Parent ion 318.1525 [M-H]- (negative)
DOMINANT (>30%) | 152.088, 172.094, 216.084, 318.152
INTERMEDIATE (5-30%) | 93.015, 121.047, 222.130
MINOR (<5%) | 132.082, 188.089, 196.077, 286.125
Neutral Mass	319.1595
Formula	C15H23F2NO4
Precursor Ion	C15H22F2NO4-
Fragments	222.130 C13H17FNO-; 216.084 C10H12F2NO2-; 196.077 C10H11FNO2-; 172.094 C9H12F2N-; 121.047 C5H7F2O-
Groups	ester; amide; alcohol; methoxy
Smiles	COC(=O)C1(NC(=O)C(F)(F)C2(O)CCC2)CCCCCC1
Instrument	Bruker timsTOF Pro 2
Collision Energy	20/40/60 eV combined
Ccs	178.9
